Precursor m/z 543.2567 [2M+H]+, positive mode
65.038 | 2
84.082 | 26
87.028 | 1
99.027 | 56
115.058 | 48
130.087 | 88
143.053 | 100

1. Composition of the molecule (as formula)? C13H21NO3S
2. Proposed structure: O=C(O)C1CCCCN1C(=O)CC1CCSCC1
3. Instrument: Bruker timsTOF Pro 2
4. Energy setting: 60 eV
5. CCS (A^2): 219.5
